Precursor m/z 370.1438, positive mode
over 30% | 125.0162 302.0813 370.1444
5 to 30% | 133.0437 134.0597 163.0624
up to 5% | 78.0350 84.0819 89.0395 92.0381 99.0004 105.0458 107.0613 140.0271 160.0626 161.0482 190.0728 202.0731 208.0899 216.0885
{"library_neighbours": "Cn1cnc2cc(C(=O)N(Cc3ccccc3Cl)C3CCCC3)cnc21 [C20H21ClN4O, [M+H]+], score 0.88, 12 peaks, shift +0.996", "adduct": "[M+H]+", "neutral_mass": "369.1356", "formula": "C19H20ClN5O", "fragments": "302.0813 C14H13ClN5O+, 134.0597 C8H8NO+, 125.0162 C7H6Cl+", "smiles": "Cn1nnc2cc(C(=O)N(Cc3ccccc3Cl)C3CCCC3)cnc21", "instrument": "Bruker timsTOF Pro 2", "collision_energy": "stepped 20/40/60 eV", "ccs": "186.8"}
